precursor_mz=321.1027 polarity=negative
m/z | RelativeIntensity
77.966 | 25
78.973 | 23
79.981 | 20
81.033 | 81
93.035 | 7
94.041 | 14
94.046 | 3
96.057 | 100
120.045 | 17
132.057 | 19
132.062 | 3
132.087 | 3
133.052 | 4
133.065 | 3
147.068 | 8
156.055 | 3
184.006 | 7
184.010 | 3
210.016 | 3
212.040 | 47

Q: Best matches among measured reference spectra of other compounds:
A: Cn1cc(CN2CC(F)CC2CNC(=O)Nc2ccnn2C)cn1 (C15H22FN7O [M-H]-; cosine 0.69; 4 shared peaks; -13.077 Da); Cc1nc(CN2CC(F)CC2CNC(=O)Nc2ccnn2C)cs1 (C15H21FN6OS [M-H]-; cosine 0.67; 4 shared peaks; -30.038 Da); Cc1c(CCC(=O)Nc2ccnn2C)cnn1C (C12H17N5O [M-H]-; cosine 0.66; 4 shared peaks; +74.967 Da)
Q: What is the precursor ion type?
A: [M-H]-
Q: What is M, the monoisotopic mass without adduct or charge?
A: 322.1100
Q: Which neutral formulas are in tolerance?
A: C14H18N4O3S (0.0 ppm), C10H22F3N2O2PS (+2.5 ppm), C9H19ClN8OS (+2.7 ppm), C9H18F4N4O2S (+4.1 ppm), C10H20ClN6O2P (+8.0 ppm); 60 CHNOPSFCl formulas within 10 ppm
Q: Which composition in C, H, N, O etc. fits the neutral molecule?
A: C14H18N4O3S
Q: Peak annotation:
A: 212.040 C9H10NO3S-, 184.006 C7H6NO3S-, 96.057 C4H6N3-, 94.041 C4H4N3-, 93.035 C6H5O-, 79.981 H2NO2S-, 78.973 HNO2S-, 77.966 NO2S-
Q: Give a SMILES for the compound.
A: C(CNS(=O)(=O)c1ccc2c(c1)CC(C)O2)c1ncnn1C
Q: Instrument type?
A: Bruker timsTOF Pro 2
Q: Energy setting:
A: 60 eV
Q: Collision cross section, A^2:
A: 177.4
